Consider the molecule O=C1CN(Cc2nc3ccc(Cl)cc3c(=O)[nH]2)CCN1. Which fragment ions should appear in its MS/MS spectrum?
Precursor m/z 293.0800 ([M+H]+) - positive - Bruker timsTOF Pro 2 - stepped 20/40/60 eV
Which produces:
[85.0765 -- 100 = C4H9N2+, 99.0567 -- 4 = C4H7N2O+, 113.0718 -- 57 = C5H9N2O+, 167.0331 -- 3, 181.0167 -- 22 = C8H6ClN2O+, 195.0331 -- 5 = C9H8ClN2O+, 222.0432 -- 3 = C10H9ClN3O+, 265.0859 -- 47 = C12H14ClN4O+, 293.0811 -- 25 = C13H14ClN4O2+]
